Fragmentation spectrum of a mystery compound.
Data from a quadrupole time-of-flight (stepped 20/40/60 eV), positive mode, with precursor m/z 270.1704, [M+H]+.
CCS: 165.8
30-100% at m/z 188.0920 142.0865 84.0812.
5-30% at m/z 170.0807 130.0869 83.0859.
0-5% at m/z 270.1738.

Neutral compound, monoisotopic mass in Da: 269.1627. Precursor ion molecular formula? C14H24NO4+. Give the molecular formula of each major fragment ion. 188.0920 C8H14NO4+, 170.0807 C8H12NO3+, 142.0865 C7H12NO2+, 130.0869 C6H12NO2+, 84.0812 C5H10N+. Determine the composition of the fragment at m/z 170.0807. C8H12NO3+. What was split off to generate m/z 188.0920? C6H10. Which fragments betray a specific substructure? 84.0812 = tetrahydropyridinium (piperidine type). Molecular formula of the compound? C14H23NO4. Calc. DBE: 4. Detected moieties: carboxylic acid; amide; piperidine. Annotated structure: O=C(O)C1CCCCN1C(=O)COC1CCCCC1.
